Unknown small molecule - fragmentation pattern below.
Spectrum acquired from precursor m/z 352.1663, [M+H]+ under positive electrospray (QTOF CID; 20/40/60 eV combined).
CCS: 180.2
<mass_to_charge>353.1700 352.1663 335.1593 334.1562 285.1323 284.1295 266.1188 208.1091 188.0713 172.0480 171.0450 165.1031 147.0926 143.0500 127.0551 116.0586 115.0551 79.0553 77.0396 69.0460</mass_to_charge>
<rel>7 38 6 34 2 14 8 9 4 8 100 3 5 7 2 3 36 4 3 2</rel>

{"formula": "C20H21N3O3", "smiles": "O=C(NC1CC(Cn2cccn2)CC1O)c1occc1-c1ccccc1"}
